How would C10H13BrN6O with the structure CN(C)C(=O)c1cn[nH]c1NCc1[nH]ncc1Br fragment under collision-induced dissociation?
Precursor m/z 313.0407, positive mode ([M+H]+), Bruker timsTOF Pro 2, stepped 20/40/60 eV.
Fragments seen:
{267.983, 1.00} C8H7BrN5O+
{155.093, 0.42} C6H11N4O+
{110.036, 0.28} C4H4N3O+
{239.990, 0.26} C7H7BrN5+
{158.956, 0.17} C4H4BrN2+
{94.041, 0.13} C4H4N3+
{188.058, 0.08} C8H6N5O+
{160.063, 0.08} C7H6N5+
{122.037, 0.07} C5H4N3O+
{313.043, 0.04} C10H14BrN6O+
{104.051, 0.03}
Collision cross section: 161.4
